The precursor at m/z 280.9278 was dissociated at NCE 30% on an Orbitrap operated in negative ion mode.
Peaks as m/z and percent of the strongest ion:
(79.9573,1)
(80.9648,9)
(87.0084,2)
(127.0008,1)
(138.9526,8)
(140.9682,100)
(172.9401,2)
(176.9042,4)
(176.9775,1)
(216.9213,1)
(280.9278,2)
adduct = [M-H]-
formula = C4H10O6S4
groups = sulfonic acid
smiles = O=S(=O)(O)CCSSCCS(=O)(=O)O
